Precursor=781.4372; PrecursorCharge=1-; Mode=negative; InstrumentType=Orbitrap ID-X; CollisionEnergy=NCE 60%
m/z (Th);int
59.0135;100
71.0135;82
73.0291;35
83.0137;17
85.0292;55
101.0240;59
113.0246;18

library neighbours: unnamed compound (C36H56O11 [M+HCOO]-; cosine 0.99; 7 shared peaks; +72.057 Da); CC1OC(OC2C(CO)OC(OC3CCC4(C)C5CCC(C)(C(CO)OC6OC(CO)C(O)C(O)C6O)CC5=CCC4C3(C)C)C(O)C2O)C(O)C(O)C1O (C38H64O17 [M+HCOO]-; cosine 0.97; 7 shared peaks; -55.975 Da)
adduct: [M-H]-
neutral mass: 782.4453
formula: C41H66O14
smiles: C(=O)(O)C(C)=CCCC(C)C1CC(O)C2(C)C3CCC4C(C)(C)C(OC5OCC(O)C(O)C5OC5OC(CO)C(O)C(O)C5O)CCC45CC35CC(O)C12C
